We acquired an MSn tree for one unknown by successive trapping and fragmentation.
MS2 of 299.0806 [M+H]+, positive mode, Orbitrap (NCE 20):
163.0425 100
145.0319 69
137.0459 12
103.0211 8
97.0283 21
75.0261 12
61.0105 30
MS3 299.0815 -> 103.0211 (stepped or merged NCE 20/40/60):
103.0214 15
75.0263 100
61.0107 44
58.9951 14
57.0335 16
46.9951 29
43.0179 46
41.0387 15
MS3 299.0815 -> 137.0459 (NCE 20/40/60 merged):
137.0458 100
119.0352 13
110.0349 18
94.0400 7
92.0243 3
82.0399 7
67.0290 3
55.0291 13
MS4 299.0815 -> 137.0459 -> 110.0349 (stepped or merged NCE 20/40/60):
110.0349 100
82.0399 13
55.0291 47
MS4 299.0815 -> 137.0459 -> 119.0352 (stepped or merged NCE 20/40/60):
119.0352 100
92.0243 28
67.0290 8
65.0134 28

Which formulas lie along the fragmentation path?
C11H15N4O4S+ -(C7H8N4O3)-> C4H7OS+
C11H15N4O4S+ -(C6H10O3S)-> C5H5N4O+ -(CHN)-> C4H4N3O+
C11H15N4O4S+ -(C6H10O3S)-> C5H5N4O+ -(H2O)-> C5H3N4+
Formula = C11H14N4O4S
Smiles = CSCC1OC(n2cnc3c(=O)nc[nH]c32)C(O)C1O
Name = 5'-Methylthioinosine
